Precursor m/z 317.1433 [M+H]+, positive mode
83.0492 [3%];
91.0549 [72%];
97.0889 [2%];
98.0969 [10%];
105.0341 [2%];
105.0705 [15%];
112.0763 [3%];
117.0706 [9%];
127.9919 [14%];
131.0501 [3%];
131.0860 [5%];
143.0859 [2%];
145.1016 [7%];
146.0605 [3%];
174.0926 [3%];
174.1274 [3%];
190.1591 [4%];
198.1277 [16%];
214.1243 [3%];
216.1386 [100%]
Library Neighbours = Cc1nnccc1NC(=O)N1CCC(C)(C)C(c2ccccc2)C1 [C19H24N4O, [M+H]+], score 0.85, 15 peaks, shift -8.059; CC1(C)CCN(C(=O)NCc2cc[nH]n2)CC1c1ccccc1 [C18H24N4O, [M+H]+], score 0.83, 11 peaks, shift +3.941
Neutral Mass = 316.1358
Formula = C16H20N4OS
Fragments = 216.1386 C14H18NO+, 198.1277 C14H16N+, 91.0549 C7H7+
Smiles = CC1(C)CCN(C(=O)Nc2nncs2)CC1c1ccccc1
Instrument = Bruker timsTOF Pro 2
Collision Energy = 40 eV
Ccs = 169.4
